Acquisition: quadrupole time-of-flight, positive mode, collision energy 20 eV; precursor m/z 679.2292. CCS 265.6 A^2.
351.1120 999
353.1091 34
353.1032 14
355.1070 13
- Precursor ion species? [2M+Na]+
- Which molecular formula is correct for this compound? C13H20N4O4S
- Calc. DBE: 6
